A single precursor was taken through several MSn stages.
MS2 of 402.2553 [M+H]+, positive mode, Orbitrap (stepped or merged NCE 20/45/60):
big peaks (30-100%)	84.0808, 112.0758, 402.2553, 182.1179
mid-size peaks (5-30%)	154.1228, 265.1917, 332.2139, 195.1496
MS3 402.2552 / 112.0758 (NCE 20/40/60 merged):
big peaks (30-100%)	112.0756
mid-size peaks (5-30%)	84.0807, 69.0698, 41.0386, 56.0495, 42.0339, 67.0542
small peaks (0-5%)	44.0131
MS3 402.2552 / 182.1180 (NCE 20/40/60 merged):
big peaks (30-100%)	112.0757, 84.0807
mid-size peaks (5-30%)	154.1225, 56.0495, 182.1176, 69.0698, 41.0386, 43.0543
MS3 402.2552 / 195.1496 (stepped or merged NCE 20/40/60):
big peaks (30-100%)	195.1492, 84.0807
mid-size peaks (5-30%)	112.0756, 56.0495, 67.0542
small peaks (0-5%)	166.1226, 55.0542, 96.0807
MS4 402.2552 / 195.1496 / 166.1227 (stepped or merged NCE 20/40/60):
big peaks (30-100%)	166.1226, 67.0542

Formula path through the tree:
C23H33FN3O2+, minus C17H23FN2O gives C6H10NO+
C23H33FN3O2+, minus C13H17FN2 gives C10H16NO2+
C23H33FN3O2+, minus C12H14FNO gives C11H19N2O+, minus CH3N gives C10H16NO+
Formula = C23H32FN3O2
Smiles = C1CN(C2CCN(C(=O)C3CCCN(C(=O)CCC)C3)CC2)c2ccc(F)cc21
